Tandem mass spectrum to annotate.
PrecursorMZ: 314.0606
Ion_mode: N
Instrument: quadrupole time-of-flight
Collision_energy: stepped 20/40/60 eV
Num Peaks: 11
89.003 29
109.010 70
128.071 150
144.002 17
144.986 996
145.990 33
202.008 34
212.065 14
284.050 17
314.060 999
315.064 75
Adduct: [M-H]-
Neutral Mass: 315.0674
Precursor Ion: C14H14ClFNO4-
Fragments: 202.008 C8H6ClFNO2-, 144.986 C6H3ClFO-, 128.071 C6H10NO2-, 109.010 C6H2FO-
Formula: C14H15ClFNO4
Smiles: CC1(C(=O)O)CCN(C(=O)COc2ccc(F)cc2Cl)C1
Name: 1-[2-(2-chloro-4-fluorophenoxy)acetyl]-3-methylpyrrolidine-3-carboxylic acid
